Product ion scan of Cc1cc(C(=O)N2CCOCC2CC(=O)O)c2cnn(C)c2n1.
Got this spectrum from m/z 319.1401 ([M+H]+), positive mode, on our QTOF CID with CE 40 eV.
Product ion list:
- above 30% of base peak: 146.0718 [C8H8N3+], 148.0873 [C8H10N3+], 174.0668 [C9H8N3O+]
- 5-30%: 105.0453, 176.0820 [C9H10N3O+], 192.0776, 217.1084 [C11H13N4O+], 319.1406 [C15H19N4O4+]
- below 5%: 119.0608, 161.0952, 162.1015, 189.1142 [C10H13N4+], 259.1187 [C13H15N4O2+]
